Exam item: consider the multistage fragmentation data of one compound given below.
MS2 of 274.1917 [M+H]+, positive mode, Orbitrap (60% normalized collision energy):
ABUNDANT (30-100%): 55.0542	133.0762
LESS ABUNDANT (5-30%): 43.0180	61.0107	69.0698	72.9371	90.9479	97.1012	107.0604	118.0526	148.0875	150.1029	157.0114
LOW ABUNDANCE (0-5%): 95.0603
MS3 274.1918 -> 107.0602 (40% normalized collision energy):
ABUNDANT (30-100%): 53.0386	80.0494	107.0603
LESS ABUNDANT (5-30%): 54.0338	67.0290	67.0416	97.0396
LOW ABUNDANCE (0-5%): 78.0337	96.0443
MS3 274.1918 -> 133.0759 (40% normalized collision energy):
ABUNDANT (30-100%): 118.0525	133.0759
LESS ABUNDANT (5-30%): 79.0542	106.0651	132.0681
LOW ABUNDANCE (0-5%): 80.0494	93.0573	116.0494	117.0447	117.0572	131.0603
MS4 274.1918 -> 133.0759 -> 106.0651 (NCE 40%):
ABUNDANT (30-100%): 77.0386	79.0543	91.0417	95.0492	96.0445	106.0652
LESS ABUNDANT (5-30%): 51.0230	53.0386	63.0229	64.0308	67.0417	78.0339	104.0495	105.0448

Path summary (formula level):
C16H24N3O+ -(C10H17NO)-> C6H7N2+
C16H24N3O+ -(C8H15NO)-> C8H9N2+ -(CHN)-> C7H8N+
{"formula": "C16H23N3O", "smiles": "CC1(C)CCC(C(=O)NC2(c3ncccn3)CCC2)C1"}
